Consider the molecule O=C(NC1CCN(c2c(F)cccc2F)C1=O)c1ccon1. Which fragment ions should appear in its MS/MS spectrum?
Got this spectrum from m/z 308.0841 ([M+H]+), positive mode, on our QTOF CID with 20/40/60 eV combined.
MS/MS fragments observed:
High (> 30 %): [142.047 196.057]
Mid (5–30 %): [95.030 140.031 290.074 308.085]
Low (≤ 5 %): [168.062]
